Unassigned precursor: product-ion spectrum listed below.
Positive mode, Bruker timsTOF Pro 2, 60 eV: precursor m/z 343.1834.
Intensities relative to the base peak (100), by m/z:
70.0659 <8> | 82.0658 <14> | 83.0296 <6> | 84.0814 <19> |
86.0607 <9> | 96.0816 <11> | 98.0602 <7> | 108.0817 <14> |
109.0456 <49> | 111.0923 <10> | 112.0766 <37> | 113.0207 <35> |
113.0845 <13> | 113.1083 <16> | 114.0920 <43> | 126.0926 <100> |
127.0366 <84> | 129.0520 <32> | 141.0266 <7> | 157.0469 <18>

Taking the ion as [M+H]+, the neutral mass is 343.1834 - 1.0073 = 342.1761 Da.
My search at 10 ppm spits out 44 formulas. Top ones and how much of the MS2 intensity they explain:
C12H22N8O4 -0.8 ppm, 79%
C17H24F2N2O3 +1.8 ppm, 100%
C17H27FN2O2S -4.7 ppm, 68%
The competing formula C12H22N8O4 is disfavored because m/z 83.0296, explained by C17H24F2N2O3 as C5H4F+, is not a subformula ion of it.
Preferred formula C17H24F2N2O3 -- +1.8 ppm, RDBE 6, strongest fragment support.
Key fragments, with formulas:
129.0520 C7H7F2+, loss of C10H18N2O3
127.0366 C7H5F2+, loss of C10H20N2O3
126.0926 C7H12NO+, loss of C10H13F2NO2
114.0920 C6H12NO+, loss of C11H13F2NO2
113.0207 C6H3F2+, loss of C11H22N2O3
112.0766 C6H10NO+, loss of C11H15F2NO2
84.0814 C5H10N+, loss of C12H15F2NO3
Suggested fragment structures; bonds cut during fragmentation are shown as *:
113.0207 *c1ccc(F)c(F)c1
Best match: COCCN1CCCN(C(=O)C(C)Oc2ccc(F)c(F)c2)CC1 [C17H24F2N2O3]
